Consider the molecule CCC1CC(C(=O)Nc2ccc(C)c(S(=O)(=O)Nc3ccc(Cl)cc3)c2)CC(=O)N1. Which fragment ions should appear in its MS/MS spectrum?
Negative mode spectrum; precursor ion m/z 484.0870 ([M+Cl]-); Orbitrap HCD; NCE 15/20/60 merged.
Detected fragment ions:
m/z 448.111 100 "C21H23ClN3O4S-" | 295.031 4 "C13H12ClN2O2S-" | 273.124 29 | 258.137 86 | 231.069 6 | 169.020 6 | 152.071 27 "C8H10NO2-" | 136.040 22 "C7H6NO2-" | 132.045 10 "C8H6NO-" | 126.011 22 "C6H5ClN-" | 125.003 5 | 41.998 4 "CNO-".
